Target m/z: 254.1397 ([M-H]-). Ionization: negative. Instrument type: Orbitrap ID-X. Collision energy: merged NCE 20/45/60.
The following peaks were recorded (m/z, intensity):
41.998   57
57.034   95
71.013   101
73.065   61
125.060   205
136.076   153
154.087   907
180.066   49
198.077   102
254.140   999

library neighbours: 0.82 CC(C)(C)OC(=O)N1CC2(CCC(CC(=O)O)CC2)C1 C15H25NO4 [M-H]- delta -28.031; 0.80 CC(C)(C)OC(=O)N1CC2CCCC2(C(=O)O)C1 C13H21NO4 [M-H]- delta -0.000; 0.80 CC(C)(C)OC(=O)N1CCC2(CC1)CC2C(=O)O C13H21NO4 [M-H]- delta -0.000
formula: C13H21NO4
fragments: 154.087 C8H12NO2-; 136.076 C8H10NO-; 125.060 C7H9O2-
diagnostic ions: 41.998 = cyanate
smiles: CC(C)(C)OC(=O)N1CC(C2CC(C(=O)O)C2)C1
